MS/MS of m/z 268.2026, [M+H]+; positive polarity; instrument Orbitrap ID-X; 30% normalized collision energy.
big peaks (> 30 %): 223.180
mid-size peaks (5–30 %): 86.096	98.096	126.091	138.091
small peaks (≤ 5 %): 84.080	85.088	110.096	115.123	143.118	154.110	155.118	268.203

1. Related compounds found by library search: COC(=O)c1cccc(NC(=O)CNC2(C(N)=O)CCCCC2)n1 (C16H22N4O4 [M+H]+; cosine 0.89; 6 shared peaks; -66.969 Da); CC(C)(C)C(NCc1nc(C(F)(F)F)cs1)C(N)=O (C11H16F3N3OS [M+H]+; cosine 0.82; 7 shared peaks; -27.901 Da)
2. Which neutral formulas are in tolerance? C7H25N9S (-0.1 ppm), C11H26FN3O3 (-1.9 ppm), C14H25N3O2 (+2.4 ppm)
3. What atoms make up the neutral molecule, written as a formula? C14H25N3O2
4. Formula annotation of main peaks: 223.180 C13H23N2O+, 138.091 C8H12NO+, 126.091 C7H12NO+, 110.096 C7H12N+, 98.096 C6H12N+, 86.096 C5H12N+
5. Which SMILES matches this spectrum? CC(C)C(C)(NCc1nc(C(C)(C)C)co1)C(N)=O
